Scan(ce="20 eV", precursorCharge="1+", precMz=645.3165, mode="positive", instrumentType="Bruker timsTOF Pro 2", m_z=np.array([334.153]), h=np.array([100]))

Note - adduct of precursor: [2M+Na]+
Neutral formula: C18H21N3O2
Annotate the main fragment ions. 334.153 C18H21N3NaO2+
